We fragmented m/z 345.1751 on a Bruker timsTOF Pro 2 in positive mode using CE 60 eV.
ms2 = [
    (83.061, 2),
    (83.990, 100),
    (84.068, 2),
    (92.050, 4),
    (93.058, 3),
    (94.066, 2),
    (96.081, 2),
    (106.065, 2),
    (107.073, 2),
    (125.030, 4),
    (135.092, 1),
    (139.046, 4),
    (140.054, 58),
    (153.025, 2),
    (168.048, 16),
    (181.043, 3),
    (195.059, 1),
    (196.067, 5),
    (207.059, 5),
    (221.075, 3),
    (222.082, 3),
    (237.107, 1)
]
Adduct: [M+H]+
Neutral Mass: 344.1671
Precursor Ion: C18H25N4OS+
Fragments: 207.059 C10H11N2OS+, 196.067 C9H12N2OS+, 168.048 C8H10NOS+, 140.054 C7H10NS+, 83.990 C3H2NS+
Formula: C18H24N4OS
Rdbe: 9
Groups: amide; tertiary amine; pyridine; piperazine; thiazole
Smiles: CC(C)(C)c1ncc(C(=O)N2CCN(Cc3ccccn3)CC2)s1
